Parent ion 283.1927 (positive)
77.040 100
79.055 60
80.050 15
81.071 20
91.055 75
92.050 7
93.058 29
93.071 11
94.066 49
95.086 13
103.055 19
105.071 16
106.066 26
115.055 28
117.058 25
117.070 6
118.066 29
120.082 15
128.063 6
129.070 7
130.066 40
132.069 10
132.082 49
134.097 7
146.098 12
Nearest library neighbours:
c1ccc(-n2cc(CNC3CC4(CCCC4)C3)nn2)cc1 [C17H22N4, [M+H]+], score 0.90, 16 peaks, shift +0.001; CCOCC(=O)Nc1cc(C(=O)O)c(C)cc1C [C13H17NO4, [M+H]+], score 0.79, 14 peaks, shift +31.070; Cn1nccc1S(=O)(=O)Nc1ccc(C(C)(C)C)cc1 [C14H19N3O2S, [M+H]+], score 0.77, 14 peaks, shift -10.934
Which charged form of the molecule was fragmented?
[M+H]+
Formula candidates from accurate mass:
C16H27ClN2 (-3.0 ppm), C17H22N4 (+3.5 ppm), C7H20F2N10 (+4.9 ppm); 12 CHNOPSFCl formulas within 10 ppm
Determine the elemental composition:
C17H22N4
Fragmentation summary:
94.066 C6H8N+, 93.058 C6H7N+, 91.055 C7H7+, 79.055 C6H7+, 77.040 C6H5+
Structurally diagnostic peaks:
77.040 = phenyl
Q: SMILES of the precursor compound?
c1ccc(-n2cc(CNC3CCC4(CC3)CC4)nn2)cc1
Identify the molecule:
N-[(1-phenyl-1H-1,2,3-triazol-4-yl)methyl]spiro[2.5]octan-6-amine
Which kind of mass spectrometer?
Bruker timsTOF Pro 2
CE:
60 eV
Collision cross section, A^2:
175.1
